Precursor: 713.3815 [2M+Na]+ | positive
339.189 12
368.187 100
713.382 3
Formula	C18H24FN5O
Instrument	Bruker timsTOF Pro 2
Collision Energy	20 eV
Ccs	253.8
